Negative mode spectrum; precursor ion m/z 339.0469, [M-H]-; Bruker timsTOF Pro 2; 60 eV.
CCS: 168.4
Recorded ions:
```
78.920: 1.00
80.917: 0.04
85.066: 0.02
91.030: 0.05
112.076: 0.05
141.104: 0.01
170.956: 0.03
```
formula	C13H17BrN4O2
smiles	CC(C)C1C(=O)NCCN1C(=O)Nc1ccncc1Br
